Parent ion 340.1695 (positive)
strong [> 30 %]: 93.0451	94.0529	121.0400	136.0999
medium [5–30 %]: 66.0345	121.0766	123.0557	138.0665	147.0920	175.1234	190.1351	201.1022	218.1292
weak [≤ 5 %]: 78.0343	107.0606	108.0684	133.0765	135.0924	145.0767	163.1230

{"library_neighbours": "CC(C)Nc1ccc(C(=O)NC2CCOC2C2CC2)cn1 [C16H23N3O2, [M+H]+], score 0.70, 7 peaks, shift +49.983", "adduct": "[M+H]+", "candidate_formulas": "C9H25N9OS2 (-0.4 ppm), C16H25N3O3S (+1.7 ppm), C10H26N7O2PS (+4.7 ppm), C14H22FN7S (-5.7 ppm), C18H23F2NO3 (-7.0 ppm); 41 CHNOPSFCl formulas within 10 ppm", "formula": "C16H25N3O3S", "fragments": "121.0400 C6H5N2O+, 94.0529 C5H6N2+, 93.0451 C5H5N2+", "rdbe": "6", "groups": "amide; sulfone; pyridine", "smiles": "C(C)(C)Nc1ccc(C(=O)NC2CCCCC2S(C)(=O)=O)cn1", "instrument": "Bruker timsTOF Pro 2", "collision_energy": "60 eV", "ccs": "188.0"}
